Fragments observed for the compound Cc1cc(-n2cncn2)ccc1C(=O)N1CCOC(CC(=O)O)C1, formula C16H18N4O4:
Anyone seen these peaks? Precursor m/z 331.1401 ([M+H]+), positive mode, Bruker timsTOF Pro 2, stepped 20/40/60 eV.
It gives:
mass_to_charge = np.array([331.141,186.067,159.065,158.072,131.061,89.039,215.094,287.151])
height = np.array([100,32,21,11,10,5,5,5])
Ion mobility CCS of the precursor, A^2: 185.3
